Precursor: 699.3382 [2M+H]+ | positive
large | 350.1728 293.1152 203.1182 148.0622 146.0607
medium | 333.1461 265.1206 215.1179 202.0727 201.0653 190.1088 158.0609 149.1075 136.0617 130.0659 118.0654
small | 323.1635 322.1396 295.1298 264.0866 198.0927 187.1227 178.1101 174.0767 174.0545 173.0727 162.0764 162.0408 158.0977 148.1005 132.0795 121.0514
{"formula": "C18H19N7O", "smiles": "O=C1CC(CNc2nccn3cnnc23)C(c2cccnc2)N1C1CC1", "instrument": "Bruker timsTOF Pro 2", "collision_energy": "60 eV", "ccs": "255.0"}
